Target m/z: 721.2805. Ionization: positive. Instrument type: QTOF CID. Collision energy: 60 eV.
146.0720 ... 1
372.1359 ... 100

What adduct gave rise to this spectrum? [2M+Na]+
Which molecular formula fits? C17H23N3O3S
The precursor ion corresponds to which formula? C34H46N6NaO6S2+
How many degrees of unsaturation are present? 8
SMILES: Cc1ccc(-c2nc(C(=O)N3CCC(N(C)CCO)C3C)cs2)o1
